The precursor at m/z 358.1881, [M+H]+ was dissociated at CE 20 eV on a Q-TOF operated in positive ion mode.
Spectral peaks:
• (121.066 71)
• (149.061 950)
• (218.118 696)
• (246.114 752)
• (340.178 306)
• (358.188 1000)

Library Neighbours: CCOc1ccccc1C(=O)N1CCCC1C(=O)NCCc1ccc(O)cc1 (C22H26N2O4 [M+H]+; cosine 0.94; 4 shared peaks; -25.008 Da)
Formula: C18H23N5O3
Rdbe: 10
Smiles: CCOc1ccccc1C(=O)N1CCCC1C(=O)NCc1nncn1C
